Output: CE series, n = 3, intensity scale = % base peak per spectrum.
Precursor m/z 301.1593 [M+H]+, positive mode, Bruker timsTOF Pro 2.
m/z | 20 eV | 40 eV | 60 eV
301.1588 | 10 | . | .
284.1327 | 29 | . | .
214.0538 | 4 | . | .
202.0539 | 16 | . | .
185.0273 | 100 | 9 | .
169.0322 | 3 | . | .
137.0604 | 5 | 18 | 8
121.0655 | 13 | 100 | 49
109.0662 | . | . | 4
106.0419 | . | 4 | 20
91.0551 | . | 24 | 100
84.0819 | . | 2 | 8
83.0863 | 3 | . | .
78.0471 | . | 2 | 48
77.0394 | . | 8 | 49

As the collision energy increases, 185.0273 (C8H9O3S+) gives way to 91.0551 (C7H7+) as the dominant ion.
{"formula": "C14H24N2O3S", "smiles": "CCC(N)(CC)CNS(=O)(=O)c1ccc(OC)cc1C"}
